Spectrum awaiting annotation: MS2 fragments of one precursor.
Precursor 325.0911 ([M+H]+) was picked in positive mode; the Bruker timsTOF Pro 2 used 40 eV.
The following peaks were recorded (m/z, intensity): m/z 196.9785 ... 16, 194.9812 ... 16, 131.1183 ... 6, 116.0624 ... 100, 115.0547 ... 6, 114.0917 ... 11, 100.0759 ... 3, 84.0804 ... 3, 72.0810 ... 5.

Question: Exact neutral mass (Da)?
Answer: 324.0837
Question: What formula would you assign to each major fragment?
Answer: 194.9812 C9H8Br+, 131.1183 C6H15N2O+, 116.0624 C9H8+, 115.0547 C9H7+, 114.0917 C6H12NO+, 72.0810 C4H10N+
Question: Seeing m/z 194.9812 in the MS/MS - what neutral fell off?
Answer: C6H14N2O
Question: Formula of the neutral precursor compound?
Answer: C15H21BrN2O
Question: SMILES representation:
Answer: CNC(=O)C(C)(C)CNC1CCc2c(Br)cccc21
